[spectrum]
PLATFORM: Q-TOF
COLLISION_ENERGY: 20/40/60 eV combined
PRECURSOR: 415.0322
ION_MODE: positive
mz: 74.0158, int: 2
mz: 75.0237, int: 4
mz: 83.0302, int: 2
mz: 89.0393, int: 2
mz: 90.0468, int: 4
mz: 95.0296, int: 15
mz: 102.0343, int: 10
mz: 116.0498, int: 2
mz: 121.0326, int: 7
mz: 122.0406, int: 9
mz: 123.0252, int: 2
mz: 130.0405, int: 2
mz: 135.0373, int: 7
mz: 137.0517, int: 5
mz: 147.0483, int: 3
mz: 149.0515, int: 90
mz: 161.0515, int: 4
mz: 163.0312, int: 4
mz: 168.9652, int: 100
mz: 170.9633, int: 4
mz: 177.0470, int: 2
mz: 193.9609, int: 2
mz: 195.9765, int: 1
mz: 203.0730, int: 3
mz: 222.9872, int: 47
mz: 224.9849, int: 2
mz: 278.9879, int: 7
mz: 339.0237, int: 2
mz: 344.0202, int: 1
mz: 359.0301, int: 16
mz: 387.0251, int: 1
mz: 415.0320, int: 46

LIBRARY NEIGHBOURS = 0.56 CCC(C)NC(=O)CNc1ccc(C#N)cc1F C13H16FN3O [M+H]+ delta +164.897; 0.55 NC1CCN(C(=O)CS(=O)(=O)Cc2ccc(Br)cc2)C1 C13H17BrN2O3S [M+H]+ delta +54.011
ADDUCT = [M+H]+
FORMULA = C17H12BrFN6O
FRAGMENTS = 168.9652 C7H6Br+, 149.0515 C8H6FN2+, 95.0296 C6H4F+
SMILES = Fc1ccccc1-c1noc(Cn2nnnc2Cc2ccc(Br)cc2)n1
